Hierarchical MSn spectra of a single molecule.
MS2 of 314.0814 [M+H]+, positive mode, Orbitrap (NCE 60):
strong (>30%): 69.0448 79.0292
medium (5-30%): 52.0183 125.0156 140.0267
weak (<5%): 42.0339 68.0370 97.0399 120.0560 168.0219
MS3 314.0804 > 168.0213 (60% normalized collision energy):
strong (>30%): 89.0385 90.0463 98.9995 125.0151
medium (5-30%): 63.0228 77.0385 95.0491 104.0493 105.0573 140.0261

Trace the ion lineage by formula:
C15H13ClN5O+ -(C7H6N4)-> C8H7ClNO+
1. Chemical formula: C15H12ClN5O
2. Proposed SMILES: Cc1c(Cl)cccc1NC(=O)c1ccc(-n2ccnc2)nn1
